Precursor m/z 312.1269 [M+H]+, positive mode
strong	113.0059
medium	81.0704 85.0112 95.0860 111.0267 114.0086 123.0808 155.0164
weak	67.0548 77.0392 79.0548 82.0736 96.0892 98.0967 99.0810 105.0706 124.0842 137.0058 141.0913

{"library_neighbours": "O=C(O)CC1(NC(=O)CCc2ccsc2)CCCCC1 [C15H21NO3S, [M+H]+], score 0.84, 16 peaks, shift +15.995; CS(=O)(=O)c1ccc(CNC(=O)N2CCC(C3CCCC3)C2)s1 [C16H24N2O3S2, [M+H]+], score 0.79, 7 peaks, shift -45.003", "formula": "C15H21NO4S", "precursor_ion": "C15H22NO4S+", "fragments": "155.0164 C7H7O2S+; 123.0808 C8H11O+; 95.0860 C7H11+; 85.0112 C4H5S+; 81.0704 C6H9+", "smiles": "CC1CCC(CCC(=O)NC(CC(=O)O)c2cccs2)O1", "name": "3-[3-(5-methyloxolan-2-yl)propanamido]-3-(thiophen-2-yl)propanoic acid", "instrument": "Bruker timsTOF Pro 2", "collision_energy": "40 eV", "ccs": "172.6"}
